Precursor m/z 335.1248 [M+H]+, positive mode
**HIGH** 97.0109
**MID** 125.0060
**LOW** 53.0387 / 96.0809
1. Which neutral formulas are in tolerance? C17H22N2OS2 (+0.5 ppm), C10H19F4N4O2P (-2.0 ppm), C15H23ClO6 (-2.4 ppm), C12H14F4N6O (+3.0 ppm), C11H20Cl2N8 (-3.8 ppm); 39 CHNOPSFCl formulas within 5 ppm
2. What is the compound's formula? C17H22N2OS2
3. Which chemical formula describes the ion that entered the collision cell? C17H23N2OS2+
4. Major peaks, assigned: 125.0060 C6H5OS+; 97.0109 C5H5S+
5. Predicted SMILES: Cc1csc(C(=O)NCC2CCN(Cc3ccsc3)CC2)c1
6. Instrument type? Orbitrap ID-X
7. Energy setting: NCE 60%
